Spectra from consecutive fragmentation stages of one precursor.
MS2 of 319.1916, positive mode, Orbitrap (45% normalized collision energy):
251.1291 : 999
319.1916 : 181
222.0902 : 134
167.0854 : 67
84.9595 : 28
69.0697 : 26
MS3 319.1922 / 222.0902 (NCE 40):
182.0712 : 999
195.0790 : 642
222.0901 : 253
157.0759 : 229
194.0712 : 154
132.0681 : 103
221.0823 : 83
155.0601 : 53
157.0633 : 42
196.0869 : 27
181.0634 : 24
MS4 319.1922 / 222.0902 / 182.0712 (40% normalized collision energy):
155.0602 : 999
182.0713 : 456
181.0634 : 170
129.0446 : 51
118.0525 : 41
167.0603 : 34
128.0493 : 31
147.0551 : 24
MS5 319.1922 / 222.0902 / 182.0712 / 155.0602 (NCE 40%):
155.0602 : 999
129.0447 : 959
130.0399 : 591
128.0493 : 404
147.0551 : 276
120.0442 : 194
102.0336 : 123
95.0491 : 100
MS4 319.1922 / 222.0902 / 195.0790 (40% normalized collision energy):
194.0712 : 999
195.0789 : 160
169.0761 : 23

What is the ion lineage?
C20H23N4+, minus C7H13 gives C13H10N4+, minus C2H2N gives C11H8N3+, minus CHN gives C10H7N2+
C20H23N4+, minus C7H13 gives C13H10N4+, minus CHN gives C12H9N3+
Adduct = [M+H]+
Formula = C20H22N4
Smiles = CCCc1cc(NC2CCCC2)n2c(nc3ccccc32)c1C#N
